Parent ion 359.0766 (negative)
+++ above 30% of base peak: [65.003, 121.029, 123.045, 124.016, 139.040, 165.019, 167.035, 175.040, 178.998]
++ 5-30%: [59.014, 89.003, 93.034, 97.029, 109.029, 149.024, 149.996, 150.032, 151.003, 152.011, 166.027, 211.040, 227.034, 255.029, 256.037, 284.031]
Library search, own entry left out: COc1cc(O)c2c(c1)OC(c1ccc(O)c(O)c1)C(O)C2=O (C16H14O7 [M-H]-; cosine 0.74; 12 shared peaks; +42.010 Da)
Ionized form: [M-H]-
Which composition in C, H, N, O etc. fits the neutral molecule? C18H16O8
Which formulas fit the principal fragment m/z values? 175.040 C10H7O3-; 167.035 C8H7O4-; 165.019 C8H5O4-; 139.040 C7H7O3-; 124.016 C6H4O3-; 123.045 C7H7O2-; 121.029 C7H5O2-; 65.003 C4HO-
Determine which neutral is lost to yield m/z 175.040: C8H8O5
Ring/double-bond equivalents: 11
Molecule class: Flavonoids / O-methylated flavonoids
Compound: 3-O-acetylpadmatin
Compound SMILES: COc1cc(O)c2c(c1)OC(c1ccc(O)c(O)c1)C(OC(C)=O)C2=O
Family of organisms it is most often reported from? Asteraceae
Instrument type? Orbitrap ID-X
Energy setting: 60% (normalized)
